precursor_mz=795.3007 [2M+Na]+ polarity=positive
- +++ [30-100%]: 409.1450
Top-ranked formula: C20H20F2N4O2. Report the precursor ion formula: C40H40F4N8NaO4+. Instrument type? Bruker timsTOF Pro 2. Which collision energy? stepped 20/40/60 eV. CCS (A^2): 274.8.
